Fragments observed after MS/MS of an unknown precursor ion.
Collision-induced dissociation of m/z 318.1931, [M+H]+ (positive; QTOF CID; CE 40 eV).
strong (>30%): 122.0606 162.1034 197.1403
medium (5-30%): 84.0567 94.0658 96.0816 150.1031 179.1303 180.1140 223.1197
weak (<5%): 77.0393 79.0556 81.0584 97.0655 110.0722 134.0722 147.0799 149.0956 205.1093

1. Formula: C16H23N5O2
2. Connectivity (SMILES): Cc1cc(C)c(C(=O)NCC2CC(c3nncn3C)CC2O)[nH]1
